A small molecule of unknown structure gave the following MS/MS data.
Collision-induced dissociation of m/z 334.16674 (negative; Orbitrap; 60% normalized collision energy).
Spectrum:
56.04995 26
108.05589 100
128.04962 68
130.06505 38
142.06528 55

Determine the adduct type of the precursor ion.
[M-H]-
What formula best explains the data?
C19H21N5O
SMILES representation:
[nH]1cc(CC(=O)N(C)C2CN(c3ccc(C)nn3)C2)c2ccccc12
Which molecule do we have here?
2-(1H-indol-3-yl)-N-methyl-N-[1-(6-methylpyridazin-3-yl)azetidin-3-yl]acetamide
